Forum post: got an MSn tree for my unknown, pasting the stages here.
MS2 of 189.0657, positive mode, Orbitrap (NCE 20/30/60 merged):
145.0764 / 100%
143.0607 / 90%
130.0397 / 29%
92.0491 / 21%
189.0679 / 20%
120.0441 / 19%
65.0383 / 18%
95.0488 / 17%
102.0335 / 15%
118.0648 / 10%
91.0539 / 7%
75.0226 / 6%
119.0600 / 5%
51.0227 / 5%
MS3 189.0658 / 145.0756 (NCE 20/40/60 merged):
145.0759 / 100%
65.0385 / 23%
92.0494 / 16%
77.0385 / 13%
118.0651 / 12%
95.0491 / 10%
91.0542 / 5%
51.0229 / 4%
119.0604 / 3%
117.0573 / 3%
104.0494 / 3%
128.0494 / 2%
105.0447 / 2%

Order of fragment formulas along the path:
C10H9N2O2+, minus CO2 gives C9H9N2+
1. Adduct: [M+H]+
2. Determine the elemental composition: C10H8N2O2
3. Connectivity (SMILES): Cc1nc2ccccc2nc1C(=O)O
